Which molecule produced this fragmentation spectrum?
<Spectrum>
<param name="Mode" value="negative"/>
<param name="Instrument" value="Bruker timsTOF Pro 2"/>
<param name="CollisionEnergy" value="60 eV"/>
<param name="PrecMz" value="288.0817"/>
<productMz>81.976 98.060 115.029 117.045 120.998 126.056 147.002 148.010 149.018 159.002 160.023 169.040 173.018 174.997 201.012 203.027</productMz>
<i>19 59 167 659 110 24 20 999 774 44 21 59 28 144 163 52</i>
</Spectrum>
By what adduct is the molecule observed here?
[M-H]-
What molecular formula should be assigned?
C14H15N3O2S
Canonical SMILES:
CCN1CC(C(=O)Nc2ccc3scnc3c2)CC1=O
